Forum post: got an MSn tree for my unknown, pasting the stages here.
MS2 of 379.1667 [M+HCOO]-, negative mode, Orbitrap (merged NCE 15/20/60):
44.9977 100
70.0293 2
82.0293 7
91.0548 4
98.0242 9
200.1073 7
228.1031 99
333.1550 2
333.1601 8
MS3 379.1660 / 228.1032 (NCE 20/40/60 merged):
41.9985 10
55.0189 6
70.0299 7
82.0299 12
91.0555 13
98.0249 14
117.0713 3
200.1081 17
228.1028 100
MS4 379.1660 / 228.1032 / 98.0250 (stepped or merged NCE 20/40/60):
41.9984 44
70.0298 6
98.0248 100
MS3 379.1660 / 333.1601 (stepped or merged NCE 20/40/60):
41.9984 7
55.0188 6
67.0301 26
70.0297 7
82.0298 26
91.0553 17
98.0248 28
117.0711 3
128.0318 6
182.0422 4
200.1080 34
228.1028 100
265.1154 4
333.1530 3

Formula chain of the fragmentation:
C22H23N2O4-, minus C8H9NO2 gives C14H14NO2-, minus C10H10 gives C4H4NO2-
C22H23N2O4-, minus CH2O2 gives C21H21N2O2-
Formula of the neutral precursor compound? C21H22N2O2
Structure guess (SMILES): O=C(NCC1CC1c1ccccc1)C1CC(=O)N(c2ccccc2)C1
